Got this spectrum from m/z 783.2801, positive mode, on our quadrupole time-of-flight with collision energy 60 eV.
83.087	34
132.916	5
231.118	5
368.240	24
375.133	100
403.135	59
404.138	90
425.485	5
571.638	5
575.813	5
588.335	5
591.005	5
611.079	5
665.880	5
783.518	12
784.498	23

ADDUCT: [2M+Na]+
FORMULA: C18H19F3N4O2
SMILES: O=C(Cn1cc(C2CC2)nn1)N1CCOC(c2cccc(C(F)(F)F)c2)C1
